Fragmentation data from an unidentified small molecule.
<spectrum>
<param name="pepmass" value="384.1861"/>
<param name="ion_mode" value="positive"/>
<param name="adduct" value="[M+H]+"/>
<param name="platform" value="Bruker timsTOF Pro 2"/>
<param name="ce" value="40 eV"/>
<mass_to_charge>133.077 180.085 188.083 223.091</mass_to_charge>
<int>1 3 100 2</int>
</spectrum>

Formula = C20H25N5OS
Smiles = Cc1cc(C)n2nc(C)c(C(=O)NCCCc3nc4c(s3)CCCC4)c2n1
